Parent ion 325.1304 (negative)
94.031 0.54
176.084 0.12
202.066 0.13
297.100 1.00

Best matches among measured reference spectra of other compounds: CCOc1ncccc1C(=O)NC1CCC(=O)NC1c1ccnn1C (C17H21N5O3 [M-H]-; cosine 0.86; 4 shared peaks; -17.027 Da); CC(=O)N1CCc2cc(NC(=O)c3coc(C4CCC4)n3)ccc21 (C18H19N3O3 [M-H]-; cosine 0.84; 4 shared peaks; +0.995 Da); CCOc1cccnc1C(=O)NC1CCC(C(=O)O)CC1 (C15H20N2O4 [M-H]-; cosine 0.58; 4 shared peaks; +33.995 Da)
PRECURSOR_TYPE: [M-H]-
Formula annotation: C17H18N4O3
MS2 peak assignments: 297.100 C15H13N4O3-; 176.084 C9H10N3O-; 94.031 C5H4NO-
What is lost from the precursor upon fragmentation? C2H4 (ethylene) to 297.100
Structural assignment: CCOc1ncccc1C(=O)Nc1ccc2c(c1)n(C)c(=O)n2C
MS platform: Bruker timsTOF Pro 2
Collision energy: stepped 20/40/60 eV
Collision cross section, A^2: 185.1
